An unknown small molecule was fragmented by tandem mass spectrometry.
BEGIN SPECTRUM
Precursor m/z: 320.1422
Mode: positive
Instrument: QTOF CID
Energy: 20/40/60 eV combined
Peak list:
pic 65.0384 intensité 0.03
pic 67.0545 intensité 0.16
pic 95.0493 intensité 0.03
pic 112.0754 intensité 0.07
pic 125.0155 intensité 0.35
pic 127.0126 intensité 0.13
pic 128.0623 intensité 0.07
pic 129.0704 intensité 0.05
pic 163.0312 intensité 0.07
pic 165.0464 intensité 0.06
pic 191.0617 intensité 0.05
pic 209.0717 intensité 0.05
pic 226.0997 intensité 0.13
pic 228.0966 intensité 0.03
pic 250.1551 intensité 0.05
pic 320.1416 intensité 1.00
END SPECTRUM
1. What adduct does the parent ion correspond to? [M+H-NH3]+
2. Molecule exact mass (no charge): 336.1605
3. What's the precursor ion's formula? C18H23ClNO2+
4. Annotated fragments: 226.0997 C12H17ClNO+; 125.0155 C7H6Cl+; 67.0545 C5H7+
5. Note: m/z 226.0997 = C12H17ClNO+
6. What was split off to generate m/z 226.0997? C6H6O
7. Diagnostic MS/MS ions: 125.0155 = chlorobenzyl
8. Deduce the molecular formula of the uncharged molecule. C18H25ClN2O2
9. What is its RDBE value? 7
10. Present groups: amide; primary amine; benzene ring; aryl chloride
11. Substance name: 3-amino-N-{[4-(2-chlorophenyl)oxan-4-yl]methyl}cyclopentane-1-carboxamide
12. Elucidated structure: NC1CCC(C(=O)NCC2(c3ccccc3Cl)CCOCC2)C1
